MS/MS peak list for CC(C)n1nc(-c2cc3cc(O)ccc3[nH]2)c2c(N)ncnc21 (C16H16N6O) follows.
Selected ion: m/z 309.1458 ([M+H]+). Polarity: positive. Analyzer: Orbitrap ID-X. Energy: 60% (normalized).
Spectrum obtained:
Ion m/z: 267.099 222.077 250.072 240.088 239.104 249.089 195.054 223.061 196.050 132.044 195.069
norm. int.: 100.0 39.8 31.6 24.3 17.7 16.1 16.1 12.7 12.6 11.5 9.0
assignment: [C13H11N6O+] [C12H8N5+] [C13H8N5O+] - [C12H11N6+] [C13H9N6+] - - - [C8H6NO+] -
